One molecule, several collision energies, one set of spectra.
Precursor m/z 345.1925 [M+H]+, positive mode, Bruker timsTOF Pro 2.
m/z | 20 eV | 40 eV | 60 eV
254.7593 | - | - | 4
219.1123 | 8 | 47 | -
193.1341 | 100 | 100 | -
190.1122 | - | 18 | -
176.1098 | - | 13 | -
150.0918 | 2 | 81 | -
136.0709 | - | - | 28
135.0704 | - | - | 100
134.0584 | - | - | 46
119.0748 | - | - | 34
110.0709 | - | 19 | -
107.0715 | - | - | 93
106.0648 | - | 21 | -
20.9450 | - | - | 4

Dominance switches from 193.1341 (C11H17N2O+) to 135.0704 (C8H9NO+) across the collision energy range.
FRAGMENTS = 193.1341 C11H17N2O+, 190.1122 C11H14N2O+, 176.1098 C11H14NO+, 150.0918 C9H12NO+, 135.0704 C8H9NO+, 119.0748 C8H9N+, 110.0709 C5H8N3+, 106.0648 C7H8N+
FORMULA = C18H24N4O3
SMILES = COc1cccc(N2CCN(C(=O)NCc3c(C)noc3C)CC2)c1
